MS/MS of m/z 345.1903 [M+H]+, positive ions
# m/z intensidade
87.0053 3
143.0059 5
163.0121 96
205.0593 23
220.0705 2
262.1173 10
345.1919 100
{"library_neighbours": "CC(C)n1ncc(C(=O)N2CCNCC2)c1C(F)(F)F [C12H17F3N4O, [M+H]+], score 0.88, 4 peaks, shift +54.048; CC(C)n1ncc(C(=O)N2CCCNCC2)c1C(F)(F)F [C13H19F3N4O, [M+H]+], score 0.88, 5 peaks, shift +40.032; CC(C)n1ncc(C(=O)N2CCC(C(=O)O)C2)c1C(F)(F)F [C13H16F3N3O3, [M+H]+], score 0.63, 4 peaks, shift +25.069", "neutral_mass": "344.1824", "formula": "C16H23F3N4O", "smiles": "CC(C)n1ncc(C(=O)N2CCCN3CCCC3C2)c1C(F)(F)F", "instrument": "Bruker timsTOF Pro 2", "collision_energy": "20/40/60 eV combined", "ccs": "177.5"}
